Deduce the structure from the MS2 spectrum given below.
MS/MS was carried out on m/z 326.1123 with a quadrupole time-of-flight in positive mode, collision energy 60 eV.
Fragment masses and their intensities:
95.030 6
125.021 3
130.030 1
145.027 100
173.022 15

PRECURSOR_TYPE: [M+H]+. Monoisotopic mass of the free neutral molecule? 325.1038. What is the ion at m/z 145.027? C7H4F3+. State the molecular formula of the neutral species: C15H14F3N3O2. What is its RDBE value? 9. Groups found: amide; benzene ring; pyrrolidine; trifluoromethyl. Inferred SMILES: Cc1noc(C2CCN(C(=O)c3ccccc3C(F)(F)F)C2)n1.
